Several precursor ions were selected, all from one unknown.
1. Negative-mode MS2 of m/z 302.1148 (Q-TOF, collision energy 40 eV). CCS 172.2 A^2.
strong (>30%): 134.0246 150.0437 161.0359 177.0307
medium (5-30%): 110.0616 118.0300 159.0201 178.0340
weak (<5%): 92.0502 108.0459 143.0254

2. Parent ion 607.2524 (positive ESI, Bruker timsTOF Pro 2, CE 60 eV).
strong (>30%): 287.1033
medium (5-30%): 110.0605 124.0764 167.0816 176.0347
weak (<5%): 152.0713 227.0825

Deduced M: 303.1221 from 302.1148 as [M-H]-; 303.1226 from 607.2524 as [2M+H]+.
Formula	C15H17N3O4
Fragments	from the [2M+H]+ precursor, 287.1033 C15H15N2O4+; 176.0347 C9H6NO3+; 167.0816 C8H11N2O2+; 124.0764 C7H10NO+; 110.0605 C6H8NO+
Smiles	COc1ccc(C(N)=O)cc1NC(=O)Cc1c(C)noc1C
